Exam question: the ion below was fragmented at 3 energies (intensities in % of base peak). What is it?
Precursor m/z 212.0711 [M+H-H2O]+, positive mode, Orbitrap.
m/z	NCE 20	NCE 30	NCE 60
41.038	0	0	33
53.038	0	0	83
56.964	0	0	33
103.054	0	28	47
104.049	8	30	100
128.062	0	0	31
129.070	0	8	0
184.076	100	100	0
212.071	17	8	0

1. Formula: C13H11NO3
2. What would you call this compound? 5-CYCLOPROPYL-2-PHENYL-1,3-OXAZOLE-4-CARBOXYLIC ACID
3. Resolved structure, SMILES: O=C(O)c1nc(-c2ccccc2)oc1C1CC1
